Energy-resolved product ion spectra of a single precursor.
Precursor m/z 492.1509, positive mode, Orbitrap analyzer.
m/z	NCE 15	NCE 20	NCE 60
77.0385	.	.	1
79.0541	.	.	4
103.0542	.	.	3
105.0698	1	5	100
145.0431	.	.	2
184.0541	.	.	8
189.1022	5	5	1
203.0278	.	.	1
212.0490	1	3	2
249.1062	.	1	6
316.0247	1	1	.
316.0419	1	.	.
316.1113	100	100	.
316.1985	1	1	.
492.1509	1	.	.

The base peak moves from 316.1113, C16H18N3O2S+, at the lowest energy to 105.0698, C8H9+, at the highest.
1. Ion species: [M+H]+
2. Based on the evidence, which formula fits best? C25H25N5O2S2
3. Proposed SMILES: CCC(Sc1nc(=O)cc(N)n1CCc1ccccc1)C(=O)Nc1nc(-c2ccccc2)cs1
